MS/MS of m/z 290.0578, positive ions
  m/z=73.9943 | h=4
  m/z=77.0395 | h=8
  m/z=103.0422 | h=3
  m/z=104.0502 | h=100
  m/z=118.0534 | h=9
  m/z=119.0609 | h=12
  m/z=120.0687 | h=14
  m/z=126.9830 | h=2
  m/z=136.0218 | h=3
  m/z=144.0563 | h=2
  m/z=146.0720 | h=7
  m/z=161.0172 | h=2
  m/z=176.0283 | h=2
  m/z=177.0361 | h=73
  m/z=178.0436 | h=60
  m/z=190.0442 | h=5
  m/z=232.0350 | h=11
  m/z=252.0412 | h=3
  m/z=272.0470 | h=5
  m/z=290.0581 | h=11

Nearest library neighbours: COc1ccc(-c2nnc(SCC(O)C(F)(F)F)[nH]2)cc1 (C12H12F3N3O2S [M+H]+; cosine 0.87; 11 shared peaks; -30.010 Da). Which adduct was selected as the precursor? [M+H]+. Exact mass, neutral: 289.0497. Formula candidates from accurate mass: C11H10F3N3OS (+3.0 ppm), C10H15ClF3NOS (-3.4 ppm), C11H13FNO5P (-3.5 ppm), C16H7N3O3 (+6.2 ppm); 52 CHNOPSFCl formulas within 10 ppm. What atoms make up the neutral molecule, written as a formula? C11H10F3N3OS. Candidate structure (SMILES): OC(CSc1nnc(-c2ccccc2)[nH]1)C(F)(F)F. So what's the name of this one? 1,1,1-trifluoro-3-[(5-phenyl-4H-1,2,4-triazol-3-yl)sulfanyl]propan-2-ol. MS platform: Bruker timsTOF Pro 2. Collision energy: 40 eV. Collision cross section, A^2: 159.6.
